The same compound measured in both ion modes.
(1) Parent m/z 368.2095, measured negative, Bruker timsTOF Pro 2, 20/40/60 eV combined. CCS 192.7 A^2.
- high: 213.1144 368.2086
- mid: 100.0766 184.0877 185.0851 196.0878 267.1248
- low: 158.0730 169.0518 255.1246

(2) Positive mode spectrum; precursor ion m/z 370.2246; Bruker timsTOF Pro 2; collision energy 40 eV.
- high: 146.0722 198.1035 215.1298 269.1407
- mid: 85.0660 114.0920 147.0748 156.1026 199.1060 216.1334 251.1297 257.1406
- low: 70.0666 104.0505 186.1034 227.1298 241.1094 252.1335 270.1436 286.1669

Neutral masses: 369.2168 from 368.2095 as [M-H]-; 369.2173 from 370.2246 as [M+H]+.
- Assigned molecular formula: C20H27N5O2
- Give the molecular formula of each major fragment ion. from the [M+H]+ precursor, 269.1407 C15H17N4O+; 251.1297 C15H15N4+; 215.1298 C12H15N4+; 198.1035 C12H12N3+; 146.0722 C8H8N3+
- Best-matching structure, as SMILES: N1(C(=O)CCNC(=O)CC(C)C)CCCC1c1nc(-c2ccccc2)n[nH]1
